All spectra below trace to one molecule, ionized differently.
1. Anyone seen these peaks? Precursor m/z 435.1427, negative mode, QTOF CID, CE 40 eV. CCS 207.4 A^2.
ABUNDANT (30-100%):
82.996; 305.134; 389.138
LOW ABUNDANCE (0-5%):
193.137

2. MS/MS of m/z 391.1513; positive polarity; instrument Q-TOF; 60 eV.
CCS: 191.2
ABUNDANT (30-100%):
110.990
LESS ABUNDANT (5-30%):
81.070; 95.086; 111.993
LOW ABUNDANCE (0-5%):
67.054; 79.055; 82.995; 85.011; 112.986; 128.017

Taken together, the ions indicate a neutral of 390.1445 from 435.1427 as [M+HCOO]-, 390.1440 from 391.1513 as [M+H]+.
- Determine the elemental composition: C20H26N2O2S2
- Top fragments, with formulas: from the [M+H]+ precursor, 128.017 C5H6NOS+; 110.990 C5H3OS+; 95.086 C7H11+; 82.995 C4H3S+; 81.070 C6H9+
- Connectivity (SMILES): CC1(C)CC(NC(=O)c2cccs2)CC(C)(CNC(=O)c2cccs2)C1
